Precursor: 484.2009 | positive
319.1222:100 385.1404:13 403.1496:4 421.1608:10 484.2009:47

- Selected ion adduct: [M+H]+
- Formula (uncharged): C24H29N5O4S
- What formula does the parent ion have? C24H30N5O4S+
- What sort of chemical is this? Benzenoids > Benzene and substituted derivatives > Benzoic acids and derivatives
- Which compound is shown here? ETHYL 4-[2-({6-[4-(CYCLOPROPYLCARBAMOYL)PIPERIDIN-1-YL]PYRIMIDIN-4-YL}SULFANYL)ACETAMIDO]BENZOATE
- Any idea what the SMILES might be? CCOC(=O)c1ccc(NC(=O)CSc2cc(N3CCC(C(=O)NC4CC4)CC3)ncn2)cc1
- Instrument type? Orbitrap ID-X
- Which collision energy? NCE 20%
